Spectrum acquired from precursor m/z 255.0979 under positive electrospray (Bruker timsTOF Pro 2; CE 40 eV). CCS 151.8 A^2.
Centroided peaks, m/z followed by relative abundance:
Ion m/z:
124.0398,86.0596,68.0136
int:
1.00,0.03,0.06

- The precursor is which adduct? [M+H]+
- Predicted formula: C11H14N2O5
- Annotated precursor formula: C11H15N2O5+
- Write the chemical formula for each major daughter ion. 124.0398 C6H6NO2+, 68.0136 C3H2NO+
- Ring/double-bond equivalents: 6
- Propose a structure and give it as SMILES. CCc1ocnc1C(=O)N1CCOC(C(=O)O)C1
